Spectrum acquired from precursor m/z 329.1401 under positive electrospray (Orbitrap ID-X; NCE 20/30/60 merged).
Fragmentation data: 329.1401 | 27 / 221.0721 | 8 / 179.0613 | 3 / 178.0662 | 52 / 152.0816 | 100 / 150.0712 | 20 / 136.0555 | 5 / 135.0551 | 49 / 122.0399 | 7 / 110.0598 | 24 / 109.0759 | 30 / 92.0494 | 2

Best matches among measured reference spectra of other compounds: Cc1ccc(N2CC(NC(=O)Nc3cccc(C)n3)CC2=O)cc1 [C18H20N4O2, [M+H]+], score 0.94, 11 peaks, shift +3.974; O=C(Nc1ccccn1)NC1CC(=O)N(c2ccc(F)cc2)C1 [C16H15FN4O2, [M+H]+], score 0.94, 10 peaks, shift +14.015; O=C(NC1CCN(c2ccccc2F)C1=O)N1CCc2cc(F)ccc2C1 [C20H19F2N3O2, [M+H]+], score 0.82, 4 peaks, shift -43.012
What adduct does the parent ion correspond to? [M+H]+
Candidate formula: C17H17FN4O2
The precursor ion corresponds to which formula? C17H18FN4O2+
Substructure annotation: lactam, urea, benzene ring, pyridine, aryl fluoride
Please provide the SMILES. Cc1cccnc1NC(=O)NC1CC(=O)N(c2cccc(F)c2)C1
